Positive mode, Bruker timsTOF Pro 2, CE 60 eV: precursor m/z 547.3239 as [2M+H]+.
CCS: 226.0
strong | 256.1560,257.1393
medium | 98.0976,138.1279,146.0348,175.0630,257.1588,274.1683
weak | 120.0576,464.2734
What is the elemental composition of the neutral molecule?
C14H19N5O
What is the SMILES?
CC1CCCN(C(=O)c2cn3cccnc3n2)C1CN
